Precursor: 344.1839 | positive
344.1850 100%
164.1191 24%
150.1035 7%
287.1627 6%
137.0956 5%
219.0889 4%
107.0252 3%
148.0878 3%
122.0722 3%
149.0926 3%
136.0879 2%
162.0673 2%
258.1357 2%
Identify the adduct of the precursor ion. [M+H]+. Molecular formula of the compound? C16H21N7O2. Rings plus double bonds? 10. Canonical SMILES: N#Cc1c(NC2CCc3nnc(C(C)C)n3C2)n(C)c(=O)n(C)c1=O. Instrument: Bruker timsTOF Pro 2. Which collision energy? 20/40/60 eV combined. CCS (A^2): 182.9.
